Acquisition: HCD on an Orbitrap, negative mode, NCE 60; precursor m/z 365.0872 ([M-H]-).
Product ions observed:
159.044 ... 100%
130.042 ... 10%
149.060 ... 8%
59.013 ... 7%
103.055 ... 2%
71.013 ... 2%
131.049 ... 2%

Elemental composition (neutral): C17H18O9
Inferred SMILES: O=C(O)C=Cc1cc2ccoc2cc1OC1OC(CO)C(O)C(O)C1O
Identify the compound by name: Psoralenoside
Which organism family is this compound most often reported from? Fabaceae
